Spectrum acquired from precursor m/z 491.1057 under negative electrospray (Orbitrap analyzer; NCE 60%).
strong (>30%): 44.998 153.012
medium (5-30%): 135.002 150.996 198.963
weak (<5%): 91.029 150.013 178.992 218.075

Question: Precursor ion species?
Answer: [M+HCOO]-
Question: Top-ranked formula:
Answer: C20H22N4O4S2
Question: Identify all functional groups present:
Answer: amide, methoxy, sulfonamide, benzene ring, piperidine
Question: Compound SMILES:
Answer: COc1cccc(CNC(=O)C2CCCN(S(=O)(=O)c3cccc4nsnc34)C2)c1
Question: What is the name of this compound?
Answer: 1-(2,1,3-benzothiadiazol-4-ylsulfonyl)-N-(3-methoxybenzyl)-3-piperidinecarboxamide
